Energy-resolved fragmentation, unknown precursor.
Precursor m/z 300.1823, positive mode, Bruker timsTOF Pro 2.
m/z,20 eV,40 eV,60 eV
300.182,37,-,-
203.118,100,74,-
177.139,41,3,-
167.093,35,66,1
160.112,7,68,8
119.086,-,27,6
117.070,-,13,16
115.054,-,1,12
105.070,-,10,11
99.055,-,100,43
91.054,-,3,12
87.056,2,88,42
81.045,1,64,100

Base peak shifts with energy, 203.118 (C12H15N2O+) first, then 81.045 (C4H5N2+) at the top of the ramp.
Ionized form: [M+H]+. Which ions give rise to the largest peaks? 203.118 C12H15N2O+; 177.139 C11H17N2+; 167.093 C7H11N4O+; 160.112 C11H14N+; 119.086 C9H11+; 117.070 C9H9+; 115.054 C9H7+; 105.070 C8H9+. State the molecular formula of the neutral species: C16H21N5O. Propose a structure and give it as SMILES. C(CNC(=O)NCc1cc[nH]n1)N1CCc2ccccc2C1.
